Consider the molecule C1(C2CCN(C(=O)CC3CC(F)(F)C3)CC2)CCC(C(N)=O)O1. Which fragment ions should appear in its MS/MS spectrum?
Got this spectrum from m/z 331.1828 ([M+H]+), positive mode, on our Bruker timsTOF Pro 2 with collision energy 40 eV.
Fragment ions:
93.071 10
107.086 11
109.101 12 C8H13+
119.087 22
152.108 16 C9H14NO+
154.123 100 C9H16NO+
180.104 11
199.145 58 C10H19N2O2+
